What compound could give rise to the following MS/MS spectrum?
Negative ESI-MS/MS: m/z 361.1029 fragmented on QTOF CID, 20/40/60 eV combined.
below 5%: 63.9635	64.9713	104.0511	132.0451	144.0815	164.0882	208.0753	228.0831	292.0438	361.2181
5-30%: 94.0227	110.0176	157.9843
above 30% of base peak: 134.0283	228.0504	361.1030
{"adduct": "[M-H]-", "formula": "C18H19FN2O3S", "rdbe": "10", "smiles": "O=C(NCc1ccccc1)c1ccc(F)c(S(=O)(=O)N2CCCC2)c1"}
